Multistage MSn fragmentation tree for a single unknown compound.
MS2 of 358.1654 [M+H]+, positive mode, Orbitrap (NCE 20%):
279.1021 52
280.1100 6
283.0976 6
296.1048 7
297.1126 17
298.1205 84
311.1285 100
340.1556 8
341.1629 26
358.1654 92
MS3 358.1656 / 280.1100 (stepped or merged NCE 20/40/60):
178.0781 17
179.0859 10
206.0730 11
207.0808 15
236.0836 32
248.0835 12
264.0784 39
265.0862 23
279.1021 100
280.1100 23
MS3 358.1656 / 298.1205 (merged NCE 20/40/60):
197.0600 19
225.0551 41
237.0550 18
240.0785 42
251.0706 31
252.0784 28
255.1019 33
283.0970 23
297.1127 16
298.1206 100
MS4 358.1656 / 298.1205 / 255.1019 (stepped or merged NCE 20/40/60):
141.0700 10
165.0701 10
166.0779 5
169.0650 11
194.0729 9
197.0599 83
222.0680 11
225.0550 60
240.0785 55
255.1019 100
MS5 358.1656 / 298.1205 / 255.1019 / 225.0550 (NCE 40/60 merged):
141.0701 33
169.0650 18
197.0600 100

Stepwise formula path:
C20H24NO5+, minus C2H8NO2 gives C18H16O3+
C20H24NO5+, minus C2H6NO gives C18H18O4+, minus C2H3O gives C16H15O3+, minus C2H6 gives C14H9O3+
Formula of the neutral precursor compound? C20H23NO5
SMILES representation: COc1cc2c(cc1O)CC1c3c(cc(OC)c(OC)c3-2)CC[N+]1(C)[O-]
State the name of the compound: Rogersine beta-N-oxide
